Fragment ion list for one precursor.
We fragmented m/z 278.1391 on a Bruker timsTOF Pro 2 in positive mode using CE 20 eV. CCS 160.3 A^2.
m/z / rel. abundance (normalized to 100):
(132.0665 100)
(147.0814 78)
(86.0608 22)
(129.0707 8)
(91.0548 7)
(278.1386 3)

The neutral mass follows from [M+H]+ as 278.1391 - 1.0073 = 277.1318 Da.
Within 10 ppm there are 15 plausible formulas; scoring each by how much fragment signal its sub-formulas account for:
C15H19NO4 +1.5 ppm, 100%
C12H20FNO5 -2.6 ppm, 57%
C9H20N5O3P +5.2 ppm, 100%
C8H16FN7O3 +7.1 ppm, 100%
Candidate C15H19NO4 preferred (+1.5 ppm, RDBE 7); candidates such as C9H20N5O3P achieve the same coverage only with more heteroatom kinds.
Explaining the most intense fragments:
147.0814 C10H11O+, loss of C5H9NO3
132.0665 C5H10NO3+, loss of C10H10O
129.0707 C10H9+, loss of C5H11NO4
91.0548 C7H7+, loss of C8H13NO4; benzyl/tropylium
86.0608 C4H8NO+, loss of C11H12O3
Explained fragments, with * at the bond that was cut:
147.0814 *C(=O)CCCc1ccccc1
132.0665 *N1CCOCC1C(=O)O
91.0548 *Cc1ccccc1
86.0608 *C1COCCN1*
Confirmed: O=C(O)C1COCCN1C(=O)CCCc1ccccc1 (C15H19NO4).
